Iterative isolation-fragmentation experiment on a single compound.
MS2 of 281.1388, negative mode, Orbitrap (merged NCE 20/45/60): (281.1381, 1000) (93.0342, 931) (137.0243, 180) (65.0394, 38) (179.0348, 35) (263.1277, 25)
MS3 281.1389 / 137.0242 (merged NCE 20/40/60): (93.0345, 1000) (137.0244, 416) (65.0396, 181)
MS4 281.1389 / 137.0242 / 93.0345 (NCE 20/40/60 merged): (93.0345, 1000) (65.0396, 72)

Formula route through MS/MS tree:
C15H21O5-, minus C8H16O2 gives C7H5O3-, minus CO2 gives C6H5O-
{"adduct": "[M-H]-", "formula": "C15H22O5", "class": "Prenol lipids / Sesquiterpenoids", "np_class": "Terpenoids > Sesquiterpenoids > Bisabolane sesquiterpenoids", "smiles": "CC(CO)CCCC(C)(O)c1ccc(C(=O)O)cc1O", "name": "12-Hydroxysydonic acid"}
